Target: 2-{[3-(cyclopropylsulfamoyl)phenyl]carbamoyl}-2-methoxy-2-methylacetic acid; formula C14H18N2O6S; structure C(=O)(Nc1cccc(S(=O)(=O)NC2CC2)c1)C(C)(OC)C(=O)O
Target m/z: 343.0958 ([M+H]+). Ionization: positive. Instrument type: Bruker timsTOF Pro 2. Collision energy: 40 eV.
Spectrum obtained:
176.0712|40
174.0553|25
162.0553|26
161.0476|75
146.0606|94
144.0448|29
128.0499|100
118.0661|26
116.0500|22
104.0474|46
103.0392|40
92.0499|34
CCS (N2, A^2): 186.1
